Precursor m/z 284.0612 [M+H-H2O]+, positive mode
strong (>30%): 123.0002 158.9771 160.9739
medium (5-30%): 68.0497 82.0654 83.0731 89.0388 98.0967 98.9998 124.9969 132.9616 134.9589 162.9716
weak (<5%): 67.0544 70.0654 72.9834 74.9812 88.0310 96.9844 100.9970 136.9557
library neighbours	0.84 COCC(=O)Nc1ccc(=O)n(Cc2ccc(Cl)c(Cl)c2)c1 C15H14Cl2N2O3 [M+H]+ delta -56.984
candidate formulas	C14H17Cl2NO2 (+2.8 ppm), C13H11N5O2S (+3.8 ppm), C8H9F2N9S (-8.2 ppm); 52 CHNOPSFCl formulas within 10 ppm
formula	C14H17Cl2NO2
smiles	CN(CC(O)C1CC1)C(=O)Cc1ccc(Cl)c(Cl)c1
instrument	Bruker timsTOF Pro 2
collision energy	60 eV
ccs	163.1
